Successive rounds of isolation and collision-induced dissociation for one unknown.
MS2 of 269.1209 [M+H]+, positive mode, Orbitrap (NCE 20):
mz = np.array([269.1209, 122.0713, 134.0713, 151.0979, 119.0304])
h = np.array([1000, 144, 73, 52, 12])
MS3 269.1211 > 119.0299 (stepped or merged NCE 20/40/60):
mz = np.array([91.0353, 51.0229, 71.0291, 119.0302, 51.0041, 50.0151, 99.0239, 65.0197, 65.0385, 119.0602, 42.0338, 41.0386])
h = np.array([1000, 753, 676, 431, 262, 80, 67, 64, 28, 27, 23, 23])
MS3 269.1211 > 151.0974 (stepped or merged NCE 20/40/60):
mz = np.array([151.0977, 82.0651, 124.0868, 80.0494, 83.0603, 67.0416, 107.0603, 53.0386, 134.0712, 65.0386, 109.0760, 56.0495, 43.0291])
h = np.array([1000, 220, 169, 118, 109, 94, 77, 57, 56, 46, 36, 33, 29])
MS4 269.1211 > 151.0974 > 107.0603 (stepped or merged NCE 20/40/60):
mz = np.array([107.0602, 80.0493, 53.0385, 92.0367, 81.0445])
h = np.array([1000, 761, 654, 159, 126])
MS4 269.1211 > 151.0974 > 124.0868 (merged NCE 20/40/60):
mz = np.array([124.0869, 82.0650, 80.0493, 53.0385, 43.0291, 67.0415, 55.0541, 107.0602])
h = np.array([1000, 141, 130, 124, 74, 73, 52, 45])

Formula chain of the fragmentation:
C12H15F2N4O+ -(C7H10N4)-> C5H5F2O+
C12H15F2N4O+ -(C5H4F2O)-> C7H11N4+ -(CH4N2)-> C6H7N2+
C12H15F2N4O+ -(C5H4F2O)-> C7H11N4+ -(CHN)-> C6H10N3+
FORMULA: C12H14F2N4O
SMILES: Nc1ncc2c(n1)CCN(C(=O)C1CC1C(F)F)C2
